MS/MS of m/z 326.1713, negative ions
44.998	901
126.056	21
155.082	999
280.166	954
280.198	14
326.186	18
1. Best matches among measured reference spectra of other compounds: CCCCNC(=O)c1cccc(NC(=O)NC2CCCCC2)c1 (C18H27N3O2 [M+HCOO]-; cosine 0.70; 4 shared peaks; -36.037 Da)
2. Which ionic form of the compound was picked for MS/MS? [M+HCOO]-
3. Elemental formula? C14H23N3O3
4. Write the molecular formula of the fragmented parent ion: C15H24N3O5-
5. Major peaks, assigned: 280.166 C14H22N3O3-, 155.082 C7H11N2O2-
6. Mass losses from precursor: CH2O2 (formic acid from the adduct) to 280.166
7. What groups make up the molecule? lactam; urea; piperidine
8. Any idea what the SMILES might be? O=C1COC2(CCN(C(=O)NC3CCCCC3)CC2)N1
9. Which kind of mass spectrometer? Orbitrap ID-X
10. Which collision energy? NCE 20%
